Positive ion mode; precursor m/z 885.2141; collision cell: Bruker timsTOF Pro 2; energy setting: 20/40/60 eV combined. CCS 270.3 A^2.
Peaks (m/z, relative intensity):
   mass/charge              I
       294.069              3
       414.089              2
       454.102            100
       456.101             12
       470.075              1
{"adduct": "[2M+Na]+", "formula": "C21H19F2N3O3S", "smiles": "O=C(NCC(=O)N1CCCC1c1nc2ccccc2s1)c1ccccc1OC(F)F"}
